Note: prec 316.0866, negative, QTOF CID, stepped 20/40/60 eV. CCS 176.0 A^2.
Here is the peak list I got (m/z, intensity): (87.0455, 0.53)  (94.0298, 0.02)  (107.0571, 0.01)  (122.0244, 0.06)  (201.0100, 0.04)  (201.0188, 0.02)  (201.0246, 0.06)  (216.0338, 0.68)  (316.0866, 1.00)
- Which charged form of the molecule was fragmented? [M-H]-
- Mass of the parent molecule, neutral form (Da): 317.0933
- What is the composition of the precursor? C13H18NO6S-
- Give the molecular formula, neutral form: C13H19NO6S
- In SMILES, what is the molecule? C(NS(=O)(=O)c1ccc(OC)c(OC)c1)C(C)C(=O)OC
